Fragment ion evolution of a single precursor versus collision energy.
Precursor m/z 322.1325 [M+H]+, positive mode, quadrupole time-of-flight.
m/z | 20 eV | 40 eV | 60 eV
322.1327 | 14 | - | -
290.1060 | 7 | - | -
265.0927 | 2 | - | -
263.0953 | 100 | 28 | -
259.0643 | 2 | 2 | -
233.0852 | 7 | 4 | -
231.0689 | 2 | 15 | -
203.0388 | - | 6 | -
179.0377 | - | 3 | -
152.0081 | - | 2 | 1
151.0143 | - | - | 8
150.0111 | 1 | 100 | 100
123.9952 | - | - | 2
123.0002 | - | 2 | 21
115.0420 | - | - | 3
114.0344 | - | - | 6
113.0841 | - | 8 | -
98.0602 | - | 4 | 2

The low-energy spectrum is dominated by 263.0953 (C14H16ClN2O+), the high-energy spectrum by 150.0111 (C8H5ClN+).
fragments	263.0953 C14H16ClN2O+, 231.0689 C13H12ClN2+, 150.0111 C8H5ClN+, 123.0002 C7H4Cl+
formula	C16H20ClN3O2
smiles	CNC(=O)C1(COC)CCCN1Cc1ccc(Cl)cc1C#N
